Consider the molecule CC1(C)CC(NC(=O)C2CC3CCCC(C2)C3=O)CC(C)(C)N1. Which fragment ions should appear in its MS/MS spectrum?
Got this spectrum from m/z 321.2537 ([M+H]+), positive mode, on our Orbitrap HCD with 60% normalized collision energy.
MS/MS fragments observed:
30-100%: 58.0648 [C3H8N+], 84.0803 [C5H10N+]
5-30%: 57.0696 [C4H9+], 67.0539 [C5H7+], 81.0694 [C6H9+], 109.1007 [C8H13+], 123.1163 [C9H15+]
0-5%: 95.0851 [C7H11+]
